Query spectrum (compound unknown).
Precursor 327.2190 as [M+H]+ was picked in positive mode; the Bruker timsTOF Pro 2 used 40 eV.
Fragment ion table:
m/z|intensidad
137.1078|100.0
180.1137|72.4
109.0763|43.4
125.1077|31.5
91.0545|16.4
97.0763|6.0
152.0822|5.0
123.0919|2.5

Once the [M+H]+ adduct is accounted for, M = 327.2190 - 1.0073 = 326.2117 Da.
Considering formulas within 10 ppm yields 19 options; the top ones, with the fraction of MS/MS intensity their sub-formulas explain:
C16H27FN4O2 -0.2 ppm, 100%
C17H31N2O2P -1.8 ppm, 72%
C19H26N4O +3.3 ppm, 100%
C16H30N4OS -7.1 ppm, 100%
C12H23FN10 +8.0 ppm, 72%
Tie-break: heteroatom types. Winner C19H26N4O (+3.3 ppm, RDBE 9); runner-up C16H27FN4O2 needs more element kinds.
Interpreting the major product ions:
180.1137 C9H14N3O+, loss of C10H13N
152.0822 C7H10N3O+, loss of C12H17N
137.1078 C8H13N2+, loss of C11H14N2O
125.1077 C7H13N2+, loss of C12H14N2O
109.0763 C6H9N2+, loss of C13H18N2O
97.0763 C5H9N2+, loss of C14H18N2O
91.0545 C7H7+, loss of C12H20N4O; benzyl/tropylium
Annotation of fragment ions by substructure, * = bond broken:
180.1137 *C(=O)NCc1c(C)nn(CC)c1C
152.0822 *C(=O)NCc1c(C)nn(*)c1C
137.1078 *Cc1c(C)nn(CC)c1C
125.1077 *c1c(C)nn(CC)c1C
In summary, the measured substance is CCn1nc(C)c(CNC(=O)N2CC(C)C2c2ccccc2)c1C, of composition C19H26N4O.
